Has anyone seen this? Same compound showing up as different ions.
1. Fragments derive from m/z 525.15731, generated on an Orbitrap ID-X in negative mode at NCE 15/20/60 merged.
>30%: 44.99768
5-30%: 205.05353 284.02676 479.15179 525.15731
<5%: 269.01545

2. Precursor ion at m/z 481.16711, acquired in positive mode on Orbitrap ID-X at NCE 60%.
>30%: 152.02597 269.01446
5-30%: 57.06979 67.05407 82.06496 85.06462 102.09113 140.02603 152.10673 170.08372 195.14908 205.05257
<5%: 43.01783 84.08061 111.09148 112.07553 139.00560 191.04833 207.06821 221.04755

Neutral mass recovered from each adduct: 480.1591 from 525.15731 as [M+HCOO]-, 480.1598 from 481.16711 as [M+H]+.
{"formula": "C22H29ClN4O4S", "fragments": "from the [M+HCOO]- precursor, 479.15179 C22H28ClN4O4S-, 284.02676 C11H11ClN3O2S-, 269.01545 C11H10ClN2O2S-, 205.05353 C11H10ClN2-", "smiles": "Cc1nn(-c2ccc(Cl)cc2)c(C)c1S(=O)(=O)N1CCC(C(=O)NCC2CCCO2)CC1", "name": "1-{[1-(4-CHLOROPHENYL)-3,5-DIMETHYL-1H-PYRAZOL-4-YL]SULFONYL}-N-[(OXOLAN-2-YL)METHYL]PIPERIDINE-4-CARBOXAMIDE"}
